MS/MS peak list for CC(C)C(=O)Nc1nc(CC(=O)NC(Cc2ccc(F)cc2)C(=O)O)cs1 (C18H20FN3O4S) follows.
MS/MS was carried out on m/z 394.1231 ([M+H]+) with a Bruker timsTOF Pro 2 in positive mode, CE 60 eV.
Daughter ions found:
113.017/100%
138.072/22%
141.012/19%
118.066/9%
121.045/4%
86.007/4%
70.996/3%
91.055/3%
97.045/3%
125.041/2%
CCS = 187.0
